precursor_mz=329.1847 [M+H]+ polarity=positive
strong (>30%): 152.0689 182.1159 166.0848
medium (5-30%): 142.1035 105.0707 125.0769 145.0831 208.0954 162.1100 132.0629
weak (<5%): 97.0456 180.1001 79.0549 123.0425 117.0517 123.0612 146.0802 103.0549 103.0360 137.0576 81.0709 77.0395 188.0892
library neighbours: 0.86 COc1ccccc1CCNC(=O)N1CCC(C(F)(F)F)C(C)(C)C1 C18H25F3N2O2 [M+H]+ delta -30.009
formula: C17H23F3N2O
name: 3,3-dimethyl-N-(2-phenylethyl)-4-(trifluoromethyl)piperidine-1-carboxamide
smiles: CC1(C)CN(C(=O)NCCc2ccccc2)CCC1C(F)(F)F
instrument: Bruker timsTOF Pro 2
collision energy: 40 eV
ccs: 170.6
